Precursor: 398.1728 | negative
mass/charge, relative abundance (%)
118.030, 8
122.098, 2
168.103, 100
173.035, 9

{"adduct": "[M-H]-", "candidate_formulas": "C22H29N3S2 (-0.5 ppm), C21H25N3O5 (+1.6 ppm), C13H30ClN7O3S (-4.7 ppm), C11H26ClF4N7O2 (+7.0 ppm), C16H29Cl2F2N5 (+8.2 ppm); 93 CHNOPSFCl formulas within 10 ppm", "formula": "C21H25N3O5", "smiles": "COc1ccc(-c2noc(CCC(=O)N3C(C(=O)O)CC4CCCCC43)n2)cc1", "name": "1-{3-[3-(4-methoxyphenyl)-1,2,4-oxadiazol-5-yl]propanoyl}-octahydro-1H-indole-2-carboxylic acid", "instrument": "Bruker timsTOF Pro 2", "collision_energy": "60 eV", "ccs": "210.4"}
